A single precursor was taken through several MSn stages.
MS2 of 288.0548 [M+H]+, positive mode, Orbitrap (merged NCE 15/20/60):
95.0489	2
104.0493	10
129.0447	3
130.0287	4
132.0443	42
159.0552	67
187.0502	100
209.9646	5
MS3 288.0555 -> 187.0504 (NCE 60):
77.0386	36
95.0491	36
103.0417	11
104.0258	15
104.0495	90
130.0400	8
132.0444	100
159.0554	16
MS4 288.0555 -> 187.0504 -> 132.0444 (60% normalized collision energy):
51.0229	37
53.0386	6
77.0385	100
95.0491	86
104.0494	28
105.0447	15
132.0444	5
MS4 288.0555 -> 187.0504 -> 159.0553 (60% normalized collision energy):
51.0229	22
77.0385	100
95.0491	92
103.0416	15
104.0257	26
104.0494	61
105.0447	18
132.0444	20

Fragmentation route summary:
C12H10N5O2S+ -(C2H3N3S)-> C10H7N2O2+ -(C2HNO)-> C8H6NO+
C12H10N5O2S+ -(C2H3N3S)-> C10H7N2O2+ -(CO)-> C9H7N2O+
Give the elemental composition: C12H9N5O2S
Resolved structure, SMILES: O=C(Cn1ncc2ccccc2c1=O)Nc1nncs1
